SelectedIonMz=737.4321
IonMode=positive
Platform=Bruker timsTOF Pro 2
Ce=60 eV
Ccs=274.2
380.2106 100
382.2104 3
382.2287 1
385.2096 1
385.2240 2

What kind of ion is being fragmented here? [2M+Na]+
What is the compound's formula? C21H28FN3O
